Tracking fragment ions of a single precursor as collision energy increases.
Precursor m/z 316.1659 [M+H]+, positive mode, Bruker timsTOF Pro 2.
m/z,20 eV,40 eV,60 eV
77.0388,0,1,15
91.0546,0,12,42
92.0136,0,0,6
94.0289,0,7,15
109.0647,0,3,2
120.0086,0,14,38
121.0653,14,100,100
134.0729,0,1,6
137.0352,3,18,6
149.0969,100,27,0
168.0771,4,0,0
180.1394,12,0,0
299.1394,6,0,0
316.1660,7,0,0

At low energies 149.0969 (C10H13O+) dominates the spectrum; 121.0653 (C8H9O+) does so at high energies.
{"formula": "C17H21N3O3", "smiles": "COc1ccc(CC(C)N(C)C(=O)c2cc(C(N)=O)c[nH]2)cc1"}
